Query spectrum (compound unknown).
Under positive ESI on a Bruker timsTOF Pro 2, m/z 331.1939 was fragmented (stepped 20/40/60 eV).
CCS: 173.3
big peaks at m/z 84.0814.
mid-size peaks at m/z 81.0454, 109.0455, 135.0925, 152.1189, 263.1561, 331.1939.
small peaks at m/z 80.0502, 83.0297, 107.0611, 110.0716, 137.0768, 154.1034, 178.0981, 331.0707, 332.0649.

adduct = [M+H]+
neutral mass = 330.1856
formula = C18H23FN4O
rdbe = 9
groups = urea; benzene ring; piperidine; pyrazole; aryl fluoride
name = N-[1-(2-fluorophenyl)propan-2-yl]-2-(1H-pyrazol-4-yl)piperidine-1-carboxamide
smiles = CC(Cc1ccccc1F)NC(=O)N1CCCCC1c1cn[nH]c1
